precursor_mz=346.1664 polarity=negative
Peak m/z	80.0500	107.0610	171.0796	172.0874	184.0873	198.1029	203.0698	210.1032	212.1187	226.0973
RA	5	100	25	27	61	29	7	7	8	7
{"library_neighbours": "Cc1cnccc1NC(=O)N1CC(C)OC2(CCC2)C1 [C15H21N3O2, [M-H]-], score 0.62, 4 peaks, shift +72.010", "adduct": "[M-H]-", "candidate_formulas": "C12H25N7O3S (-0.8 ppm), C12H22F5N5O (-2.2 ppm), C9H23F2N7O5 (+2.3 ppm), C20H21N5O (-2.7 ppm), C17H30FNOS2 (-4.6 ppm); 21 CHNOPSFCl formulas within 5 ppm", "formula": "C20H21N5O", "precursor_ion": "C20H20N5O-", "fragments": "226.0973 C13H12N3O-; 212.1187 C13H14N3-; 210.1032 C13H12N3-; 198.1029 C12H12N3-; 184.0873 C11H10N3-; 172.0874 C10H10N3-; 171.0796 C10H9N3-; 107.0610 C6H7N2-", "smiles": "Cc1cccc(-c2nnc3n2CC(C(=O)Nc2cc(C)ccn2)CC3)c1", "instrument": "Orbitrap ID-X", "collision_energy": "60% (normalized)"}
